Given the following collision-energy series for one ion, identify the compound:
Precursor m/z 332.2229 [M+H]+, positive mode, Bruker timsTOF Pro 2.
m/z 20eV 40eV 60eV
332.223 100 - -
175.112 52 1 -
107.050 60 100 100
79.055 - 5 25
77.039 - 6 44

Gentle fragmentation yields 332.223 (C20H30NO3+) as the main ion, while stronger fragmentation makes 107.050 (C7H7O+) the main ion.
1. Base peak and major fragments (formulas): 175.112 C12H15O+; 107.050 C7H7O+; 79.055 C6H7+; 77.039 C6H5+
2. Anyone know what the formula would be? C20H29NO3
3. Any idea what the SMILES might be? c1ccc(OC2CCCC2)c(CN2CCOC3(CCOCC3)C2)c1
